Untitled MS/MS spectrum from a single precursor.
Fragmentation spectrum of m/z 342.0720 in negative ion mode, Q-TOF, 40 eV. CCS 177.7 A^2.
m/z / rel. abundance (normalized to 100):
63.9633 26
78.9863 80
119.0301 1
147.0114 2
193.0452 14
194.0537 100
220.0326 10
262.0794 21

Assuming [M-H]-, what neutral mass results? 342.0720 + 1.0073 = 343.0793 Da.
With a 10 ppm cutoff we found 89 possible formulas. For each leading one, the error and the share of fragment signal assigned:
C11H22ClN3O3S2 +0.5 ppm, 100%
C17H14FN3O2S +0.6 ppm, 100%
C9H18FN5O4S2 +2.5 ppm, 100%
C14H15F2N3O3S -2.7 ppm, 100%
Fragment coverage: C14H15F2N3O3S equals C11H22ClN3O3S2. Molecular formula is C14H15F2N3O3S (-2.7 ppm, RDBE 8).
Explaining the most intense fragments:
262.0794 C13H10F2N3O-, loss of CH4O2S
220.0326 C10H4F2N3O-, loss of C4H10O2S
194.0537 C9H6F2N3-, loss of C5H8O3S
78.9863 CH3O2S-, loss of C13H11F2N3O
63.9633 O2S-, loss of C14H14F2N3O
The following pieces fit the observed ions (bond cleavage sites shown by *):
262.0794 *CCCC(=O)Nc1cc(-c2cccc(F)c2F)n[nH]1
220.0326 *C(=O)Nc1cc(-c2cccc(F)c2F)n[nH]1
194.0537 *Nc1cc(-c2cccc(F)c2F)n[nH]1
78.9863 *S(C)(=O)=O
Everything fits CS(=O)(=O)CCCC(=O)Nc1cc(-c2cccc(F)c2F)n[nH]1, a C14H15F2N3O3S molecule.
